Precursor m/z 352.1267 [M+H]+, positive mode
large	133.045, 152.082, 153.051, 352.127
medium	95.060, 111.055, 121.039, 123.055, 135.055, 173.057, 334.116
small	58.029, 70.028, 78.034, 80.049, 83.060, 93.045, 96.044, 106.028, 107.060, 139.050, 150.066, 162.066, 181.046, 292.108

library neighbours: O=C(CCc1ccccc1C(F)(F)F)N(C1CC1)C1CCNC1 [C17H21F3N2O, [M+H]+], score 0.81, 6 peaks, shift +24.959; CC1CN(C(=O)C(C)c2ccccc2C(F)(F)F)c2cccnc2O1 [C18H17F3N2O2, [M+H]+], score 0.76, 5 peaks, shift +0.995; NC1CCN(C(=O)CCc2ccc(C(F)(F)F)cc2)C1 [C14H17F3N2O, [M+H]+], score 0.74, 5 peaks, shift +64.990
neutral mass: 351.1195
candidate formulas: C17H16F3N3O2 (-0.1 ppm), C8H18F4N7O2P (-0.4 ppm), C12H22FN5O2S2 (-1.3 ppm), C12H17ClF3N7 (+2.3 ppm); 42 CHNOPSFCl formulas within 5 ppm
formula: C17H16F3N3O2
fragments: 173.057 C9H8F3+, 153.051 C9H7F2+, 152.082 C7H10N3O+, 135.055 C7H7N2O+, 133.045 C9H6F+
rdbe: 10
smiles: CNC(=O)c1ccc(NC(=O)C(C)c2ccc(C(F)(F)F)cc2)nc1
name: N-methyl-6-{2-[4-(trifluoromethyl)phenyl]propanamido}pyridine-3-carboxamide
instrument: Orbitrap ID-X
collision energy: merged NCE 15/20/30/60
